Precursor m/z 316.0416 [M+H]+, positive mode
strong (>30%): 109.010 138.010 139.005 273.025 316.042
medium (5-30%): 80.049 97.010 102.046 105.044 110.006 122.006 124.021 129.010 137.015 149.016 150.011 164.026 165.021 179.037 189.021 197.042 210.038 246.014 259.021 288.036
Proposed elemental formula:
C14H10ClN5S
functional_groups:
benzene ring, thiophene, aryl chloride
Structure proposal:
Clc1ccc(C2C=C(c3cccs3)Nc3nnnn32)cc1
Which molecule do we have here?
7-(4-chlorophenyl)-5-(2-thienyl)-4,7-dihydrotetraazolo[1,5-a]pyrimidine
Instrument:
Orbitrap ID-X
Energy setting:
stepped or merged NCE 20/30/60
